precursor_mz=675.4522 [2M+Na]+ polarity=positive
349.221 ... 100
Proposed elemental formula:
C16H30N4O3
Which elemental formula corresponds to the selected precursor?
C32H60N8NaO6+
Instrument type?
Bruker timsTOF Pro 2
Which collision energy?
20 eV
Collision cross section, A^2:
268.3
